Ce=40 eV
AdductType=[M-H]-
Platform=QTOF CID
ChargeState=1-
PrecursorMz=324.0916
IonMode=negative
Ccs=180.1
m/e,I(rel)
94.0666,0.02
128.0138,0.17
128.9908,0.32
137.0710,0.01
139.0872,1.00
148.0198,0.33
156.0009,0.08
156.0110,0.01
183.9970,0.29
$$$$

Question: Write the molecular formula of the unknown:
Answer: C15H17ClFN3O2
Question: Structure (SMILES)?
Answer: O=C1CN(C(=O)NCc2ccc(F)c(Cl)c2)CN1CC1CC1
